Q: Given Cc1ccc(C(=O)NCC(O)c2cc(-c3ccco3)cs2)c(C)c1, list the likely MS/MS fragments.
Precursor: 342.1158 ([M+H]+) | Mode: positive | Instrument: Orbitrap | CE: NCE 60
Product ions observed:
**above 30% of base peak** 105.0702 [C8H9+], 133.0653 [C9H9O+]
**5-30%** 79.0544, 123.0809
**below 5%** 103.0545 [C8H7+]
